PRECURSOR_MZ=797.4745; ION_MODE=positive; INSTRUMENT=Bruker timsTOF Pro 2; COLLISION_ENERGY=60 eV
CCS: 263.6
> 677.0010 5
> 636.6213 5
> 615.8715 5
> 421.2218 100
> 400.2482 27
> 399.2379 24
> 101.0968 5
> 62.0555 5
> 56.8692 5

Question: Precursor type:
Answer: [2M+H]+
Question: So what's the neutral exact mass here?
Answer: 398.2318
Question: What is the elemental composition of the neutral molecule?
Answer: C22H30N4O3
Question: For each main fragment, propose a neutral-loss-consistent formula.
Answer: 399.2379 C22H31N4O3+, 101.0968 C6H13O+
Question: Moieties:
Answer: amide; pyridine; piperidine
Question: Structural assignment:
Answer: CN(CC1CCCN(C(=O)c2cnc3cc[nH]c3c2)C1)C(=O)CCC1CCOC1
Question: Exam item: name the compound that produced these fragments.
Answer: N-methyl-3-(oxolan-3-yl)-N-[(1-{1H-pyrrolo[3,2-b]pyridine-6-carbonyl}piperidin-3-yl)methyl]propanamide
